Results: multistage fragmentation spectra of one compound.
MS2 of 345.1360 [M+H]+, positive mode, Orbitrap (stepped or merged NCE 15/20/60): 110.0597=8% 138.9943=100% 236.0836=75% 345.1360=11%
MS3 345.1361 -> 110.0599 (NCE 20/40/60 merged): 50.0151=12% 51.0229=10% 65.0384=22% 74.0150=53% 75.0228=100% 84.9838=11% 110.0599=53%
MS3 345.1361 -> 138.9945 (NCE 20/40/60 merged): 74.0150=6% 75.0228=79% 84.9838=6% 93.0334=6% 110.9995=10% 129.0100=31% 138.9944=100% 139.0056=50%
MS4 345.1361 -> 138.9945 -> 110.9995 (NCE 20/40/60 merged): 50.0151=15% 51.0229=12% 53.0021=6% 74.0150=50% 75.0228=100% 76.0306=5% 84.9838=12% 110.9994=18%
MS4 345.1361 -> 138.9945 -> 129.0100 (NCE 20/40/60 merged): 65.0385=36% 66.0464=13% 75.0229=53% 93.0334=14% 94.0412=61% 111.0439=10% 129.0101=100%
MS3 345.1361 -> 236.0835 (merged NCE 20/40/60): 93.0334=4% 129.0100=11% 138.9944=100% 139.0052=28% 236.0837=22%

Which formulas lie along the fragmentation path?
C19H22ClN2O2+ -(C13H14ClNO)-> C6H8NO+
C19H22ClN2O2+ -(C12H18N2O)-> C7H4ClO+ -(CO)-> C6H4Cl+
C19H22ClN2O2+ -(C6H7NO)-> C13H15ClNO+
Question: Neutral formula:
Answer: C19H21ClN2O2
Question: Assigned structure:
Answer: Cc1cccnc1OCC1CCN(C(=O)c2ccccc2Cl)CC1
